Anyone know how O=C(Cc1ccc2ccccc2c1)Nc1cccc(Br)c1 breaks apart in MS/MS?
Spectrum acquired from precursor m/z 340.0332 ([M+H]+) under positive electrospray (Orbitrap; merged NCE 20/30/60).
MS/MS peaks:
**strong, over 30%** 141.0694 [C11H9+], 340.0329 [C18H15BrNO+]
**medium, 5 to 30%** 93.0569 [C6H7N+], 171.9752 [C6H7BrN+]
**weak, up to 5%** 133.0645
